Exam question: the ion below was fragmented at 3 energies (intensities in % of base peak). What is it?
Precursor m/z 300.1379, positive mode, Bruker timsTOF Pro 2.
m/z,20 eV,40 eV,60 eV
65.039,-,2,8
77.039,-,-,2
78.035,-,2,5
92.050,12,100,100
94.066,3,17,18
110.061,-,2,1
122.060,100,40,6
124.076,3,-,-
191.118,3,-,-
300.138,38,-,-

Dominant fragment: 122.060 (C7H8NO+) at low energy, 92.050 (C6H6N+) at high energy.
Adduct: [M+H]+
Fragments: 122.060 C7H8NO+; 94.066 C6H8N+; 92.050 C6H6N+
Formula: C13H21N3O3S
Smiles: c1ccc(CN2CCC(S(=O)(=O)NCC)C2)c(OC)n1
